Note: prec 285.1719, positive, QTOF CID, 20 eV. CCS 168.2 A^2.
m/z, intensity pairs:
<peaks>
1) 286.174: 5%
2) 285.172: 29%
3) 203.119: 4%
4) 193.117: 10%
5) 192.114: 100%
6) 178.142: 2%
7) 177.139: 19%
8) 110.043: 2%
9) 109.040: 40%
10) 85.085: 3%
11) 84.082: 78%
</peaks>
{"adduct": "[M+H]+", "formula": "C16H20N4O", "smiles": "C1CCC(Nc2ccccc2)CN1C(=O)c1cn[nH]c1C"}
